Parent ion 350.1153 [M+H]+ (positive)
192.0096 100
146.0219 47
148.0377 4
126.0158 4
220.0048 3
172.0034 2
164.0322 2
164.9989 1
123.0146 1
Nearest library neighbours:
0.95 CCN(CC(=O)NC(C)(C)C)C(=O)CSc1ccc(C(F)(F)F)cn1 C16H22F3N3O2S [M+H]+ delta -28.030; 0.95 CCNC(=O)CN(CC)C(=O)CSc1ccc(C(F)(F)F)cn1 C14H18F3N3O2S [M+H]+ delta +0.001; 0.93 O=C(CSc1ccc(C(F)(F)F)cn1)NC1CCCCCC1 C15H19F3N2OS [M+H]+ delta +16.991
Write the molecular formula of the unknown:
C14H18F3N3O2S
Compute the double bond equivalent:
6
Structure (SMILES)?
CC(C)(C)NC(=O)CNC(=O)CSc1ccc(C(F)(F)F)cn1
Name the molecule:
N-tert-butyl-2-(2-{[5-(trifluoromethyl)pyridin-2-yl]sulfanyl}acetamido)acetamide
Instrument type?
Bruker timsTOF Pro 2
CE:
60 eV
CCS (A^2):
182.6
